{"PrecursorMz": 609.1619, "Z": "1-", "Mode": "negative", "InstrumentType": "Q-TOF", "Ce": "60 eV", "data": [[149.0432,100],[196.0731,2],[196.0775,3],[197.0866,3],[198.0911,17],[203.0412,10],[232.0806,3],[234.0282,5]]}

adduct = [2M-H]-
formula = C14H15N3O3S
name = 2-[(4-methyl-1,2,3-thiadiazol-5-yl)formamido]-2-phenylbutanoic acid
smiles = OC(=O)C(CC)(NC(=O)c1snnc1C)c1ccccc1
